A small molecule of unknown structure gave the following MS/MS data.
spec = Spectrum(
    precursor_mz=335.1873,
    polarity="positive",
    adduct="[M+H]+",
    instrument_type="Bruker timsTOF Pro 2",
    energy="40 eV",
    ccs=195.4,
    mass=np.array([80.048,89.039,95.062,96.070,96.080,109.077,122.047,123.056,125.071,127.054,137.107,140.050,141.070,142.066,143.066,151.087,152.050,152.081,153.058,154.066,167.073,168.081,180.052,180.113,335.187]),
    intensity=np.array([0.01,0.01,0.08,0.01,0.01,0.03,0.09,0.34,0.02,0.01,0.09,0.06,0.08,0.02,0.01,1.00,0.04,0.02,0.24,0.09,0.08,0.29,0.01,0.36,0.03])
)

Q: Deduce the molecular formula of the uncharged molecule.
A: C20H22N4O
Q: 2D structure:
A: CCn1nc(C)c(C(=O)N2CC=C(c3ccc(C#N)cc3)CC2)c1C
Q: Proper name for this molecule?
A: 4-[1-(1-ethyl-3,5-dimethyl-1H-pyrazole-4-carbonyl)-1,2,3,6-tetrahydropyridin-4-yl]benzonitrile
